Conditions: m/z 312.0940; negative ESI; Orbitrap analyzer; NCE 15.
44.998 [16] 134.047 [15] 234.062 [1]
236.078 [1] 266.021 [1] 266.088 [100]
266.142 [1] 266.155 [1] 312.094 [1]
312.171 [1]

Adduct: [M+HCOO]-. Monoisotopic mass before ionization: 267.0968. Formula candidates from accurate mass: C12H20Cl2FN (+0.4 ppm), C5H13F4N5O3 (+1.3 ppm), C9H17NO8 (+1.4 ppm), C10H21NO3S2 (-1.8 ppm), C10H13N5O4 (-3.6 ppm); 9 CHNOPSFCl formulas within 5 ppm. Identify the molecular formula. C10H13N5O4. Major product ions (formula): 266.088 C10H12N5O4-, 134.047 C5H4N5-. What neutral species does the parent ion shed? CH2O2 (formic acid from the adduct) to 266.088. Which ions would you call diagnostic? 134.047 = deprotonated adenine. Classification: Nucleosides, nucleotides, and analogues / Purine nucleosides. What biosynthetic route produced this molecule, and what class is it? Carbohydrates; Nucleosides. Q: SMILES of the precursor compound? Nc1ncnc2c1ncn2C1OC(CO)C(O)C1O. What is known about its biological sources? Crocus sativus, Ophiocordyceps sinensis and others.
